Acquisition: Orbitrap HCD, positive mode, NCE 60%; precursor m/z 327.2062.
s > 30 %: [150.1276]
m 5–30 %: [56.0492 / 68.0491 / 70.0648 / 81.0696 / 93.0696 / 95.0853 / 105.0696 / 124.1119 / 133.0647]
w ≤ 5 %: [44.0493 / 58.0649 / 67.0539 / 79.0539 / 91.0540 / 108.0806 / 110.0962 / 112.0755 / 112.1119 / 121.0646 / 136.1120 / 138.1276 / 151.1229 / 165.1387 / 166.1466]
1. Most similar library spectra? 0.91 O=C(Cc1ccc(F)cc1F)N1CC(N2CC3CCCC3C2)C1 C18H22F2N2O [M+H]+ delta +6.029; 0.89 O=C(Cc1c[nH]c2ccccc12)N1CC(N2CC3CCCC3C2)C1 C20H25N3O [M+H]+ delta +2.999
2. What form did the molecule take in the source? [M+H]+
3. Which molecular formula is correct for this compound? C20H26N2O2
4. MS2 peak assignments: 150.1276 C10H16N+; 133.0647 C9H9O+; 124.1119 C8H14N+
5. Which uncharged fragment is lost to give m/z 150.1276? C10H11NO2
6. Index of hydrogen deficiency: 9
7. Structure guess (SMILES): O=C(C1CCc2ccccc2O1)N1CC(N2CC3CCCC3C2)C1
